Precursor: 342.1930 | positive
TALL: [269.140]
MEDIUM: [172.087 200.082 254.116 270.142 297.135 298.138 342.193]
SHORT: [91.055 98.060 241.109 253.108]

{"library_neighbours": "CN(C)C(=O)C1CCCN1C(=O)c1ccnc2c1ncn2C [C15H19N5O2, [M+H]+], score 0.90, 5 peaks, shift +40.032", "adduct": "[M+H]+", "formula": "C18H23N5O2", "fragments": "297.135 C16H17N4O2+; 269.140 C15H17N4O+; 253.108 C14H13N4O+; 200.082 C11H10N3O+; 172.087 C10H10N3+", "rdbe": "10", "groups": "amide, pyridine, pyrrolidine, pyrimidine", "smiles": "CCc1cc(=O)[nH]c(-c2ccc(N3CCCC3C(=O)N(C)C)nc2)n1", "name": "1-[5-(4-ethyl-6-oxo-1,6-dihydropyrimidin-2-yl)pyridin-2-yl]-N,N-dimethylpyrrolidine-2-carboxamide", "instrument": "Bruker timsTOF Pro 2", "collision_energy": "stepped 20/40/60 eV", "ccs": "187.8"}
